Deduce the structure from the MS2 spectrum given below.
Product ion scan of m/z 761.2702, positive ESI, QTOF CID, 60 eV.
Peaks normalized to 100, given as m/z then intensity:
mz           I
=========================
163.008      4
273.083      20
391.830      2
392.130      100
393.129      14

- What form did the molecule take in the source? [2M+Na]+
- Elemental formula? C16H18F3N5O2
- Substance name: 2-(5-oxo-4-phenyl-4,5-dihydro-1H-1,2,3,4-tetrazol-1-yl)-N-[4-(trifluoromethyl)cyclohexyl]acetamide
- Structure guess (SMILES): O=C(Cn1nnn(-c2ccccc2)c1=O)NC1CCC(C(F)(F)F)CC1
